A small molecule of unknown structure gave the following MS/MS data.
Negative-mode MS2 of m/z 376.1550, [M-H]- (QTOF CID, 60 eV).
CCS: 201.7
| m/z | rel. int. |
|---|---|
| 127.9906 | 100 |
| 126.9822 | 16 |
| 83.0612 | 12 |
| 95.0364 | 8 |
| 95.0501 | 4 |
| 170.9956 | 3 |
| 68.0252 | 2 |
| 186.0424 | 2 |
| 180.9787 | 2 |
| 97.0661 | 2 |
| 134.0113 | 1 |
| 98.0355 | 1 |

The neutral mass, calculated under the [M-H]- assumption, is 376.1550 + 1.0073 = 377.1623 Da.
82 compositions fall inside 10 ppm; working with C18H24ClN5O2 (+1.1 ppm; RDBE 9).
How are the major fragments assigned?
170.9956 C6H4ClN2O2-, loss of C12H19N3
127.9906 C5H3ClNO-, loss of C13H20N4O
95.0364 C3H3N4-, loss of C15H20ClNO2
Fragment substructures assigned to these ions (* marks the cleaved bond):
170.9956 *NC(=O)c1cnc(O*)c(Cl)c1
127.9906 *Oc1ncc(*)cc1Cl
95.0364 *NCc1nncn1*
Hence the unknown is CC(C)n1cnnc1CNC(=O)c1cnc(OC2CCCCC2)c(Cl)c1, corresponding to C18H24ClN5O2.
